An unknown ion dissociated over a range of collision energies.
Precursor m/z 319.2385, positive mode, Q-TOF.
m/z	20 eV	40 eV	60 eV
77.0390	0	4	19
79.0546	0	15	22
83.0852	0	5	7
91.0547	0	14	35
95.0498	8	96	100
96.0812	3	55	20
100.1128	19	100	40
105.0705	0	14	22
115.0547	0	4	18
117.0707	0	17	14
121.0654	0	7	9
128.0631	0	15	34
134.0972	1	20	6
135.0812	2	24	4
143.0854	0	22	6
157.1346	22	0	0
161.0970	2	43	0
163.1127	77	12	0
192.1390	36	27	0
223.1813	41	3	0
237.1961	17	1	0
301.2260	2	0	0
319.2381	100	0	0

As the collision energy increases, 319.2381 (C19H31N2O2+) gives way to 95.0498 (C6H7O+) as the dominant ion.
What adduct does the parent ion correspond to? [M+H]+. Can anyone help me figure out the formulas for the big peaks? 237.1961 C14H25N2O+; 223.1813 C13H23N2O+; 192.1390 C12H18NO+; 163.1127 C11H15O+; 161.0970 C11H13O+; 157.1346 C8H17N2O+; 143.0854 C11H11+; 135.0812 C9H11O+. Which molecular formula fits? C19H30N2O2. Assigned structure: Cc1ccc(C2CCCCCN2CC(=O)N2CCCC(C)C2)o1.
